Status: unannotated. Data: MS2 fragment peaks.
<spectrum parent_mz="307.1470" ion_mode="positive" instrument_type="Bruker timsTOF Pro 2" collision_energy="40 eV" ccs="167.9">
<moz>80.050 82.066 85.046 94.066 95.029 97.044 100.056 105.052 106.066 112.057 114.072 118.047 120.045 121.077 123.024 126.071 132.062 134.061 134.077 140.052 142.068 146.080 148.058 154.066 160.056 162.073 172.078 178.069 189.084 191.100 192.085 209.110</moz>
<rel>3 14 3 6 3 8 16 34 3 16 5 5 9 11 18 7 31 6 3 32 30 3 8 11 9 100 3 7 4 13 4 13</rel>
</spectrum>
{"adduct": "[M+H]+", "formula": "C13H20F2N2O4", "rdbe": "4", "groups": "amide; alcohol; carbamate; piperidine", "smiles": "CNC(=O)C(F)(F)C1(O)CCN(C(=O)OCC2CC2)CC1"}
